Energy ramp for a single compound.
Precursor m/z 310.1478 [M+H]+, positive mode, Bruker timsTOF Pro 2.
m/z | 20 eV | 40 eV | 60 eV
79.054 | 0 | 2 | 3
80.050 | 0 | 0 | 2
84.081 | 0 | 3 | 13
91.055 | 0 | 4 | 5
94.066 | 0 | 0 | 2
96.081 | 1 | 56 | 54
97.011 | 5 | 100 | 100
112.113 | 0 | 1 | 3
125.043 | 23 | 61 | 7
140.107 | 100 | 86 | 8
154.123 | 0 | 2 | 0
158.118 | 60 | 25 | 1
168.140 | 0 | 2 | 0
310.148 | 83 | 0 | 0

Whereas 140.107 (C8H14NO+) is the most intense fragment under gentle conditions, 97.011 (C5H5S+) prevails under harsh ones.
Major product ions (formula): 158.118 C8H16NO2+; 140.107 C8H14NO+; 125.043 C7H9S+; 97.011 C5H5S+; 96.081 C6H10N+; 84.081 C5H10N+
What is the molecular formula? C16H23NO3S
Propose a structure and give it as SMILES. CC(Cc1cccs1)C(=O)N1CCCC(CCC(=O)O)C1
